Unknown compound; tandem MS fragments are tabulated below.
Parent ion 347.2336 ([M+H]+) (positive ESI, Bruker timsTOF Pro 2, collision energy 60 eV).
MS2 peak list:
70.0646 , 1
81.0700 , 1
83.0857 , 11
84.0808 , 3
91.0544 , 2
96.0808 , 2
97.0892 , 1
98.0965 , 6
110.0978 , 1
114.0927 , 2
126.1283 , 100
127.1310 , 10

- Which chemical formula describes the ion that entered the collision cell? C20H31N2O3+
- What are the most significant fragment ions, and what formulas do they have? 126.1283 C8H16N+; 98.0965 C6H12N+; 83.0857 C6H11+
- From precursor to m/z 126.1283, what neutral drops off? C12H15NO3
- Can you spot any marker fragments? 84.0808 = tetrahydropyridinium (piperidine type)
- What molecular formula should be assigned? C20H30N2O3
- Ring/double-bond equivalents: 7
- SMILES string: CC1CCCCN1CCOc1ccccc1C(=O)NCC1CCOC1
